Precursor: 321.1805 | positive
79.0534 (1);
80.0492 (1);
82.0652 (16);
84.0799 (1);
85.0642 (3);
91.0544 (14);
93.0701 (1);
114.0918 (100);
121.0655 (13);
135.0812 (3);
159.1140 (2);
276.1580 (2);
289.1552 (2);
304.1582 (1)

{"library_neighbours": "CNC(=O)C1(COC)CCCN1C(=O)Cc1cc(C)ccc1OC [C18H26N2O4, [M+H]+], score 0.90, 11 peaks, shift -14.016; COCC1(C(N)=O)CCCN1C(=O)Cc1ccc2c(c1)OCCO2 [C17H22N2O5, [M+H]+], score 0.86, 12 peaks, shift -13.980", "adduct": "[M+H]+", "neutral_mass": "320.1736", "candidate_formulas": "C17H24N2O4 (-1.2 ppm), C14H25FN2O5 (-4.8 ppm), C15H29O5P (-6.4 ppm), C15H29FN2S2 (-7.5 ppm), C10H24ClF3N6 (+9.1 ppm); 27 CHNOPSFCl formulas within 10 ppm", "formula": "C17H24N2O4", "fragments": "121.0655 C8H9O+; 114.0918 C6H12NO+; 91.0544 C7H7+; 82.0652 C5H8N+", "smiles": "COCC1(C(N)=O)CCCN1C(=O)CCc1ccccc1OC", "instrument": "Bruker timsTOF Pro 2", "collision_energy": "20/40/60 eV combined", "ccs": "170.0"}
